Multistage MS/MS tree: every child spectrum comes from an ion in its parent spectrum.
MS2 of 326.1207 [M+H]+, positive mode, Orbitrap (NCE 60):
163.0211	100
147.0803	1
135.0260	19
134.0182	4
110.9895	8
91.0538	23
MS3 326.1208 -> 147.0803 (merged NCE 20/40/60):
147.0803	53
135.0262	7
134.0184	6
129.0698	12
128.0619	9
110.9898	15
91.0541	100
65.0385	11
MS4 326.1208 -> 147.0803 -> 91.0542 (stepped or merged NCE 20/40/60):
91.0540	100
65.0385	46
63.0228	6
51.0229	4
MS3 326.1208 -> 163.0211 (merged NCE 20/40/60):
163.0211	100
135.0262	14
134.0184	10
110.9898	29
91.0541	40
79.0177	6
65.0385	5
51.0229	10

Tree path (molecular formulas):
C19H20NO2S+ -(C9H9NOS)-> C10H11O+ -(C3H4O)-> C7H7+
C19H20NO2S+ -(C10H13NO)-> C9H7OS+
FORMULA: C19H19NO2S
SMILES: O=C(CCCc1ccccc1)NCc1ccc(-c2ccsc2)o1
